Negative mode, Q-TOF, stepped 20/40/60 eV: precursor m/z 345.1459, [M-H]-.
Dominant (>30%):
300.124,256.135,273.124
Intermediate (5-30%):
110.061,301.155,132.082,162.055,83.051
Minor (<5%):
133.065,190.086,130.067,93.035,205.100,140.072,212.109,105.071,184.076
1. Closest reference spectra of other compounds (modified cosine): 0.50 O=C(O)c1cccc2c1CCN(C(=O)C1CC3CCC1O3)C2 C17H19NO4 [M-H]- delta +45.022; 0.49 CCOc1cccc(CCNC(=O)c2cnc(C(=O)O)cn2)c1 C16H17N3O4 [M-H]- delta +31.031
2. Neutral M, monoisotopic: 346.1529
3. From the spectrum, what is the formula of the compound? C18H22N2O5
4. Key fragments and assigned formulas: 300.124 C17H18NO4-; 273.124 C15H17N2O3-; 110.061 C6H8NO-
5. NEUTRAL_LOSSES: CH3NO (formamide (or NH3 + CO)) to 300.124
6. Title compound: 1-[4-(2-ethoxybenzoyl)piperazine-1-carbonyl]cyclopropane-1-carboxylic acid
7. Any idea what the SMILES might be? CCOc1ccccc1C(=O)N1CCN(C(=O)C2(C(=O)O)CC2)CC1
